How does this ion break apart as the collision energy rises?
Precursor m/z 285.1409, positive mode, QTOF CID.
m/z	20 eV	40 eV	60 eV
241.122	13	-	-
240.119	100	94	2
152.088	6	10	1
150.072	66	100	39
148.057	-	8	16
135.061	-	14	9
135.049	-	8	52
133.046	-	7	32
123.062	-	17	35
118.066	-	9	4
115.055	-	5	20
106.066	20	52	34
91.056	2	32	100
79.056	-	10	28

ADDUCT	[M+H]+
FORMULA	C17H17FN2O
SMILES	NC(C(=O)N1CCc2ccc(F)cc2C1)c1ccccc1
NAME	2-amino-1-(7-fluoro-1,2,3,4-tetrahydroisoquinolin-2-yl)-2-phenylethan-1-one
